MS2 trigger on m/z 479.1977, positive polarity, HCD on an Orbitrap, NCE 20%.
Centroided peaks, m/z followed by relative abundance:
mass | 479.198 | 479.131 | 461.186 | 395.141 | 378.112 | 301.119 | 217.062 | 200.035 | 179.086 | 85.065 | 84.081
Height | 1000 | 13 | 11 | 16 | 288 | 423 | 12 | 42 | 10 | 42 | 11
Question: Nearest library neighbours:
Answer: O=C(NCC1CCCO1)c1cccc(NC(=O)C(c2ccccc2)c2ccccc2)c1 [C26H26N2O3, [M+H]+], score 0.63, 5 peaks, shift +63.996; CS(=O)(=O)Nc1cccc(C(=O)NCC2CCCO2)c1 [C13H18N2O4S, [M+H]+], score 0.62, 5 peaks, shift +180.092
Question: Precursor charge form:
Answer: [M+H]+
Question: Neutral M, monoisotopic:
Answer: 478.1893
Question: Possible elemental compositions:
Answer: C13H35N8O5PS2 (-1.1 ppm), C22H33ClF6S (+1.8 ppm), C30H26N2O4 (+2.4 ppm), C15H30F3N6O6P (-2.6 ppm), C17H34ClF3N6S2 (-4.8 ppm); 134 CHNOPSFCl formulas within 5 ppm
Question: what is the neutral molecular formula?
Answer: C30H26N2O4
Question: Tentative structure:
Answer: O=C(NCC1CCCO1)c1cccc(N2C(=O)C3C4c5ccccc5C(c5ccccc54)C3C2=O)c1
